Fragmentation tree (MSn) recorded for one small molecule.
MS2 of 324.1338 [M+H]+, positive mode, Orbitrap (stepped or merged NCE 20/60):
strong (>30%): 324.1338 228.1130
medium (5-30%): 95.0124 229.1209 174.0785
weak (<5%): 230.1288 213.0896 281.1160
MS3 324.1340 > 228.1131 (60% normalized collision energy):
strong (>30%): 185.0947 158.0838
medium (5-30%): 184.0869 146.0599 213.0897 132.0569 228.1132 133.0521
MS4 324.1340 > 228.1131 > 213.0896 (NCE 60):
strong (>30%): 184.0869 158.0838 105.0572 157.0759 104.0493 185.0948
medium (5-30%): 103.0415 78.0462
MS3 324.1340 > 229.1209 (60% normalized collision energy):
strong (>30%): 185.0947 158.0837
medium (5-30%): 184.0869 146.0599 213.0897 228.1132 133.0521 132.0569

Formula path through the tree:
C18H18N3O3+ -(C5H4O2)-> C13H14N3O+ -(CH3)-> C12H11N3O+
C18H18N3O3+ -(C5H3O2)-> C13H15N3O+
{"formula": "C18H17N3O3", "smiles": "COc1cccc(-c2cn3c(n2)N(C(=O)c2ccco2)CCC3)c1", "name": "8-(FURAN-2-CARBONYL)-2-(3-METHOXYPHENYL)-5H,6H,7H,8H-IMIDAZO[1,2-A]PYRIMIDINE"}
